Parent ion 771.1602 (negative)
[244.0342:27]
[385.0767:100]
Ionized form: [2M-H]-. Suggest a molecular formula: C18H15FN4O3S. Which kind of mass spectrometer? Bruker timsTOF Pro 2. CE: stepped 20/40/60 eV. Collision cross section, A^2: 255.3.
